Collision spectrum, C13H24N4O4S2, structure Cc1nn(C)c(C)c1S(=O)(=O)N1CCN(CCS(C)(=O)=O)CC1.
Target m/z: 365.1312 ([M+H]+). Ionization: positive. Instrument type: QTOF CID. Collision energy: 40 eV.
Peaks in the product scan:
173.0386=100.0
113.1079=42.4
84.0686=18.6
191.0855=12.4
125.0715=10.5
111.0920=8.9
109.0764=7.8
271.1221=5.3
150.0582=5.2
175.0341=4.9
112.0991=4.7
97.0766=4.0
82.0654=3.9
84.0809=3.3
83.0613=2.2
